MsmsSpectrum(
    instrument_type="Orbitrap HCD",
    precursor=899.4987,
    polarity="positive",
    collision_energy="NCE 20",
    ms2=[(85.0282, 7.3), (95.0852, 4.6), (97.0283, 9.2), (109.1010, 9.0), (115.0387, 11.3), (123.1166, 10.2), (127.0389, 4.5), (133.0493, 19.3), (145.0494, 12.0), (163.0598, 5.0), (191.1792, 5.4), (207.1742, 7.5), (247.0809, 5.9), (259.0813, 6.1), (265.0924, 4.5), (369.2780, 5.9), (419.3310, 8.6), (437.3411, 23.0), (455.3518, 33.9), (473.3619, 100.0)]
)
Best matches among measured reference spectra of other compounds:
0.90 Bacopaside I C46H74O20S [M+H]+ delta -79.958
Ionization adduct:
[M+H]+
Monoisotopic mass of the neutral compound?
898.4926
Deduce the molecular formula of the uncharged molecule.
C46H74O17
Molecular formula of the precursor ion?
C46H75O17+
Give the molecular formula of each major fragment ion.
473.3619 C30H49O4+; 455.3518 C30H47O3+; 437.3411 C30H45O2+; 145.0494 C6H9O4+; 133.0493 C5H9O4+; 115.0387 C5H7O3+; 109.1010 C8H13+; 97.0283 C5H5O2+
Class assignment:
Prenol lipids
Natural-product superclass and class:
Terpenoids; Triterpenoids; Dammarane and Protostane triterpenoids
Functional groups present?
alcohol; glycoside; steroid-type tetracycle
Identity:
Bacopasaponin C
Translate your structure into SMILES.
C1(O)C(OC2C(O)COC(OC3CCC4(C)C(CCC5(C)C4CCC4C6C7(CC45CO7)OCC(C=C(C)C)C6(C)O)C3(C)C)C2OC2OC(CO)C(O)C2O)OC(CO)C(O)C1O
Most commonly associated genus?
Bacopa
